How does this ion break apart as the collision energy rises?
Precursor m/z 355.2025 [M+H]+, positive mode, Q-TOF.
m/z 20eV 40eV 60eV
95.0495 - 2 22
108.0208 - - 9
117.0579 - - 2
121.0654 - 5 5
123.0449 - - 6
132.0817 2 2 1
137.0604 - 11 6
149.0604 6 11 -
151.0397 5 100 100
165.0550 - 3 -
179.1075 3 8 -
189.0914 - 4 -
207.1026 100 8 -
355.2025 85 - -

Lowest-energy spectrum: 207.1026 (C12H15O3+) on top. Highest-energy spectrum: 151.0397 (C8H7O3+) on top.
formula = C21H26N2O3
smiles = COc1ccc(C(=O)NCC2(c3ccccn3)CC2)c(OCC(C)C)c1
